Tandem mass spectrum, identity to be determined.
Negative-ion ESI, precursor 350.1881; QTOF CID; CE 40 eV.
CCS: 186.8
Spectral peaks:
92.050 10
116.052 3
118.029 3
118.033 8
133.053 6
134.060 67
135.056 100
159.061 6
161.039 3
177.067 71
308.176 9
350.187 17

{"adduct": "[M-H]-", "neutral_mass": "351.1947", "fragments": "177.067 C9H9N2O2-, 135.056 C7H7N2O-, 134.060 C8H8NO-", "formula": "C21H25N3O2", "rdbe": "11", "smiles": "CC(=O)Nc1cccc(C(=O)NCc2ccccc2CN2CCCC2)c1", "name": "3-acetamido-N-({2-[(pyrrolidin-1-yl)methyl]phenyl}methyl)benzamide"}
